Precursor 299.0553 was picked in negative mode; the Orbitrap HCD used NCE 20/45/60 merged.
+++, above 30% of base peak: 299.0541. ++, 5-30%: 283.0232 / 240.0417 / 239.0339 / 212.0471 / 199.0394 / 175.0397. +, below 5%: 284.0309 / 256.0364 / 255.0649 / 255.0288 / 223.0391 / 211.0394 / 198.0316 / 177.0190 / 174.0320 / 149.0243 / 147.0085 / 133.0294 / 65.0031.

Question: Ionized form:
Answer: [M-H]-
Question: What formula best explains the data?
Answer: C16H12O6
Question: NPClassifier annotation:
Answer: Shikimates and Phenylpropanoids; Isoflavonoids; Isoflavones
Question: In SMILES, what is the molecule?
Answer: COc1cc(O)cc2occ(-c3ccc(O)cc3O)c(=O)c12
Question: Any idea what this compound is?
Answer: Barpisoflavone A
